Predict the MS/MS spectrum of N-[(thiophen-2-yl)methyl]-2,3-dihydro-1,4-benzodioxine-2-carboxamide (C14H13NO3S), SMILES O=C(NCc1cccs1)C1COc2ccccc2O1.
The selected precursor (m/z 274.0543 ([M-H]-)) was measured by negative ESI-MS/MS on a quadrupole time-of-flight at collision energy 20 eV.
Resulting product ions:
274.055|0.12 C14H12NO3S-; 216.049|0.18 C12H10NOS-; 149.025|0.05 C8H5O3-; 135.051|0.03; 135.044|0.16 C8H7O2-; 121.029|0.07 C7H5O2-; 109.029|1.00 C6H5O2-
